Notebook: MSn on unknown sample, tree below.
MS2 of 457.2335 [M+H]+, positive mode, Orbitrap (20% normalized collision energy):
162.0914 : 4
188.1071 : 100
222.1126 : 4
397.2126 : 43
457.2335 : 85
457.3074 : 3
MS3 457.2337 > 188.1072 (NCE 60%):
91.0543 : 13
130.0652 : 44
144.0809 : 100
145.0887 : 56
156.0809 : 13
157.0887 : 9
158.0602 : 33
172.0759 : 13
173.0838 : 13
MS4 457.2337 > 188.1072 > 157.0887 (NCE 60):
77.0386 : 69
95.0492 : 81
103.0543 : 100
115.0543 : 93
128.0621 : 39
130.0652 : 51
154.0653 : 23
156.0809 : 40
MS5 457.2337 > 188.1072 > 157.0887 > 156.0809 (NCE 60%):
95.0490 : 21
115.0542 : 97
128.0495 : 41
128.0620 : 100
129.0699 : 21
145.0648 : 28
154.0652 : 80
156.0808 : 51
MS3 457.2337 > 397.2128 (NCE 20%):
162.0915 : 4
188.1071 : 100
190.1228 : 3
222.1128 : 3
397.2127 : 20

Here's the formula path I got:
C25H33N2O6+ -(C13H19NO5)-> C12H14NO+ -(CH3O)-> C11H11N+ -(H)-> C11H10N+
C25H33N2O6+ -(C2H4O2)-> C23H29N2O4+
FORMULA: C25H32N2O6
SMILES: CCC12C=CCN3CCC4(c5ccc(OC)cc5N(C)C4C(O)(C(=O)OC)C1OC(C)=O)C32
NAME: Vindoline
